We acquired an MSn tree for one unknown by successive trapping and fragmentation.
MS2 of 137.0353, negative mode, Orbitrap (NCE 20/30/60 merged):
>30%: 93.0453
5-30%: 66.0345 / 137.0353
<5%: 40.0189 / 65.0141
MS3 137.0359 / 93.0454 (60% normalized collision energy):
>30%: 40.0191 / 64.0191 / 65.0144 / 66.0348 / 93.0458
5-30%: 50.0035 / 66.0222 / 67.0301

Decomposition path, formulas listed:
C6H5N2O2-, minus CO2 gives C5H5N2-
Which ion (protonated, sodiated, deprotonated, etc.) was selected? [M-H]-. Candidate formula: C6H6N2O2. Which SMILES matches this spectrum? O=C(O)C=Cc1cnc[nH]1. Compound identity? urocanic acid. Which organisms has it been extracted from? Homo sapiens.
